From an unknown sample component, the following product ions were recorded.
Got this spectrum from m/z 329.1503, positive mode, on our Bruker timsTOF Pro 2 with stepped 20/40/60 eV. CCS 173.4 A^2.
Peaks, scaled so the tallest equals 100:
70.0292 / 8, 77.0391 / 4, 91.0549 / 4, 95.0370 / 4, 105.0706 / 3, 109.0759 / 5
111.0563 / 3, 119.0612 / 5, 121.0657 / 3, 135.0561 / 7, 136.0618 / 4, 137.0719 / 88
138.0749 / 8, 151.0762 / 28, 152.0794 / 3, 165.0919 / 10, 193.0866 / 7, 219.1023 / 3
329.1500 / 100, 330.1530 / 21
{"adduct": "[M+H]+", "formula": "C18H20N2O4", "smiles": "COc1cc(CCC(=O)N2CCOc3ccncc32)cc(OC)c1"}
